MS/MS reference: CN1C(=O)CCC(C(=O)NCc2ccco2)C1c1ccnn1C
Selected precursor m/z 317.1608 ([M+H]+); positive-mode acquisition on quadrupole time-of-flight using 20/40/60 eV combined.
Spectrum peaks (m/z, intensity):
70.0656 [0.08]  81.0337 [0.79]  83.0608 [0.18]  112.0763 [0.21]  121.0764 [0.24]  133.0771 [0.09]  135.0922 [0.09]  147.0561 [0.50]  161.0716 [0.19]  163.0873 [0.25]  189.0664 [0.67]  194.1293 [0.62]  220.1083 [1.00]  269.0920 [0.12]  286.1179 [0.15]  317.1602 [0.27]
Collision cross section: 175.1
